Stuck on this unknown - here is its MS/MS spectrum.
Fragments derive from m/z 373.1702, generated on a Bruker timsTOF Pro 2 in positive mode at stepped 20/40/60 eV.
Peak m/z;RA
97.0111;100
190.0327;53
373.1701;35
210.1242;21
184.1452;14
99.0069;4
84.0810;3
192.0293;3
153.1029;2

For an [M+H]+ ion, the uncharged species has mass 373.1702 - 1.0073 = 372.1629 Da.
Mass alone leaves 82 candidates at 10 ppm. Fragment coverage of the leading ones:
C16H25FN4O3S -0.6 ppm, 100%
C17H29N2O3PS -2.0 ppm, 98%
C10H26FN8O2PS +2.2 ppm, 100%
C19H24N4O2S +2.5 ppm, 98%
Equal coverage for C19H24N4O2S and C16H25FN4O3S in the MS/MS; the formula we report is C19H24N4O2S (+2.5 ppm, RDBE 10).
Annotated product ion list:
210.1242 C10H16N3O2+, loss of C9H9NS
190.0327 C10H8NOS+, loss of C9H17N3O
184.1452 C9H18N3O+, loss of C10H7NOS
97.0111 C5H5S+, loss of C14H20N4O2
84.0810 C5H10N+, loss of C14H15N3O2S; tetrahydropyridinium (piperidine type)
Likely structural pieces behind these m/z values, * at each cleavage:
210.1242 *C(=O)N1CCCC(N2CCNCC2=O)C1
190.0327 *C(=O)c1cccn1Cc1cccs1
184.1452 *N1CCCC(N2CCNCC2=O)C1
97.0111 *Cc1cccs1
The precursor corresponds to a C19H24N4O2S species with structure O=C(c1cccn1Cc1cccs1)N1CCCC(N2CCNCC2=O)C1.
